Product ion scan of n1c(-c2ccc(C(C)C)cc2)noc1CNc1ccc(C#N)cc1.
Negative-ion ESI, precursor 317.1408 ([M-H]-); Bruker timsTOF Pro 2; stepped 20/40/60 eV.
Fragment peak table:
90.035 <3>
117.046 <100>
118.030 <5>
143.024 <4>
145.040 <65>
172.051 <11>
317.141 <9>
CCS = 190.4
